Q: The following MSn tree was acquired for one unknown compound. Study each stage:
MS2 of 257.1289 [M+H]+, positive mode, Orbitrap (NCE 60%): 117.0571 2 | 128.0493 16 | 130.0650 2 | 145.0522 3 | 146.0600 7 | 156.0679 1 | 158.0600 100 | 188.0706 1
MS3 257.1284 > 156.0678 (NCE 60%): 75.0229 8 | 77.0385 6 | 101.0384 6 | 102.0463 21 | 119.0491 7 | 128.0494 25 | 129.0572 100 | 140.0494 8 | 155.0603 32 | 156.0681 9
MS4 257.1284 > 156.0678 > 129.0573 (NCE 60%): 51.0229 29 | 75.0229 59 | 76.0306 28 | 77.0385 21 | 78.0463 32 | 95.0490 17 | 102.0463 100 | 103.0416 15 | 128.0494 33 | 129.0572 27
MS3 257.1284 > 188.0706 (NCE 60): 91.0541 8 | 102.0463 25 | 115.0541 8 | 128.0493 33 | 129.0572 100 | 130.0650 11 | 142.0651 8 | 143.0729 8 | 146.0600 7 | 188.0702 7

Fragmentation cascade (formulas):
C15H17N2O2+ -(C5H9O2)-> C10H8N2+ -(CHN)-> C9H7N+
C15H17N2O2+ -(C4H7N)-> C11H10NO2+
Which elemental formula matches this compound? C15H16N2O2. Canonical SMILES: CC1CN(C(=O)COc2cccc3cccnc23)C1.
